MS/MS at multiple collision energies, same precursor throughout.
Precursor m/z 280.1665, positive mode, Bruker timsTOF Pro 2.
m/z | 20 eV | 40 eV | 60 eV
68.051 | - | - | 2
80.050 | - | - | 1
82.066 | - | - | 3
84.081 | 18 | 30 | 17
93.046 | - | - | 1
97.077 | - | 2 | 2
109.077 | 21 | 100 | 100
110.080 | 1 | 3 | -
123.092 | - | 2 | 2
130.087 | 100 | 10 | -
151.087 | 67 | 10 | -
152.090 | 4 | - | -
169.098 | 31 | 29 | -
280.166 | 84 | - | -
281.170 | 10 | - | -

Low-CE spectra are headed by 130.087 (C6H12NO2+); high-CE spectra are headed by 109.077 (C6H9N2+).
Q: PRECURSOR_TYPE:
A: [M+H]+
Q: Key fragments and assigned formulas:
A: 151.087 C8H11N2O+, 130.087 C6H12NO2+, 109.077 C6H9N2+, 84.081 C5H10N+
Q: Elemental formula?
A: C14H21N3O3
Q: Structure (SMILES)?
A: Cc1nn(C)cc1CCC(=O)N1CCCCC1C(=O)O
